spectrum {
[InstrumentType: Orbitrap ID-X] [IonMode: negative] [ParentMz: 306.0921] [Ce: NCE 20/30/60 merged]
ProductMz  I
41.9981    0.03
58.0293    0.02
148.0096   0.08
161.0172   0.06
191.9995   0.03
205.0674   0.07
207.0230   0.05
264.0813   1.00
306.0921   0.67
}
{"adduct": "[M-H]-", "neutral_mass": "307.0991", "precursor_ion": "C14H16N3O3S-", "fragments": "264.0813 C12H14N3O2S-; 207.0230 C9H7N2O2S-; 205.0674 C10H11N3S-; 161.0172 C8H5N2S-; 148.0096 C7H4N2S-", "neutral_losses": "C2H2O (ketene) to 264.0813", "diagnostic_ions": "41.9981 = cyanate", "formula": "C14H17N3O3S", "rdbe": "8", "groups": "ester; amide; methoxy; pyridine; thiophene", "smiles": "C(CCNc1ncc(C(=O)OC)c2sccc12)NC(C)=O"}
